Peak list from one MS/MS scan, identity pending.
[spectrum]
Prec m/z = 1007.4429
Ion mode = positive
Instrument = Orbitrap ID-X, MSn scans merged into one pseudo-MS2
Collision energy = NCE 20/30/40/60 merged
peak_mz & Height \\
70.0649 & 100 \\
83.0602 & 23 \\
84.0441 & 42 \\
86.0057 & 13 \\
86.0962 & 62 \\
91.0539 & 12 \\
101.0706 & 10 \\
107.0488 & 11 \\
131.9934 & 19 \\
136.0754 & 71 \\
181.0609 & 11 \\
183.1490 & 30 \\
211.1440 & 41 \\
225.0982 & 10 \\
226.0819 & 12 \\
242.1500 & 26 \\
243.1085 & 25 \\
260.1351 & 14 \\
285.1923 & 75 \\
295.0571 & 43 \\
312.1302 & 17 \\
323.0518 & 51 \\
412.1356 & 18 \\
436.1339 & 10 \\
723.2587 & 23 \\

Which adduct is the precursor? [M+H]+. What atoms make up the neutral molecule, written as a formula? C43H66N12O12S2. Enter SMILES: CCC(C)C1NC(=O)C(Cc2ccc(O)cc2)NC(=O)C(N)CSSCC(C(=O)N2CCCC2C(=O)NC(CC(C)C)C(=O)NCC(N)=O)NC(=O)C(CC(N)=O)NC(=O)C(CCC(N)=O)NC1=O. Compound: oxystin.
